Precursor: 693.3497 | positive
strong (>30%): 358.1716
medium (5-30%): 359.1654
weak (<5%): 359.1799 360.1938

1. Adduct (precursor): [2M+Na]+
2. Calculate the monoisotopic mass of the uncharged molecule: 335.1809
3. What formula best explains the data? C18H23F2N3O
4. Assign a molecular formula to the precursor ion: C36H46F4N6NaO2+
5. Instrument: Bruker timsTOF Pro 2
6. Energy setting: 20 eV
7. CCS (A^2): 254.7
